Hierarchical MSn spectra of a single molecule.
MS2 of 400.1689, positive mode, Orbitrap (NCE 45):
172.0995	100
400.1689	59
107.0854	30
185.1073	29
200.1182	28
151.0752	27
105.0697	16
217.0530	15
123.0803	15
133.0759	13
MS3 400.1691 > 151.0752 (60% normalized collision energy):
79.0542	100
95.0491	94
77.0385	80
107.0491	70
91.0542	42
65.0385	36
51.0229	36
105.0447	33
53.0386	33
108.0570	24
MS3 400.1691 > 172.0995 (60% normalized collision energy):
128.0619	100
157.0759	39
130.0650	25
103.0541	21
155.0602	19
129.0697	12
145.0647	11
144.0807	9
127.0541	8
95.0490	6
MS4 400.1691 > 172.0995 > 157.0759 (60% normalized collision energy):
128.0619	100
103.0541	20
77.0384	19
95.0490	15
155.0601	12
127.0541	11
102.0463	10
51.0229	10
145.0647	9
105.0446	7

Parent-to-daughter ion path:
C21H26N3O3S+ -(C10H14NO3S)-> C11H12N2+ -(CH3)-> C10H9N2+
Which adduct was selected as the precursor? [M+H]+. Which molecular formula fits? C21H25N3O3S. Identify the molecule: 2-methoxy-4,5-dimethyl-N-{2-[4-(1-methyl-1H-pyrazol-5-yl)phenyl]ethyl}benzene-1-sulfonamide. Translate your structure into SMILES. COc1cc(C)c(C)cc1S(=O)(=O)NCCc1ccc(-c2ccnn2C)cc1.
